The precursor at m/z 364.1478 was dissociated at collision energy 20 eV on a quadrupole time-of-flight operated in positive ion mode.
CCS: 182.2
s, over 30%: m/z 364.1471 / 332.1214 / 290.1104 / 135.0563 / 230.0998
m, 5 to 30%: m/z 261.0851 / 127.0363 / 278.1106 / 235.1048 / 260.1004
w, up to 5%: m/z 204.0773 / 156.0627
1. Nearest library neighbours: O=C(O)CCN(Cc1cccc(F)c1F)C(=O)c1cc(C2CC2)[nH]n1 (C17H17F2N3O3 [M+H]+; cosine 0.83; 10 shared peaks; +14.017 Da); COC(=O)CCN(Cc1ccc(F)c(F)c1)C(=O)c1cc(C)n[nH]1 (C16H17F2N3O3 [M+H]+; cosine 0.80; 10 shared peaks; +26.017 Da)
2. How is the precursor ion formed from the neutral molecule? [M+H]+
3. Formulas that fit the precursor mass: C18H19F2N3O3 (+3.0 ppm), C18H22FN3O2S (-3.2 ppm), C23H19F2NO (-8.1 ppm); 82 CHNOPSFCl formulas within 10 ppm
4. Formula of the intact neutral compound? C18H19F2N3O3
5. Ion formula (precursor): C18H20F2N3O3+
6. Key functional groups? ester, amide, methoxy, benzene ring, pyrazole, aryl fluoride
7. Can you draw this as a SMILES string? COC(=O)CCN(Cc1cccc(F)c1F)C(=O)c1cc(C2CC2)[nH]n1
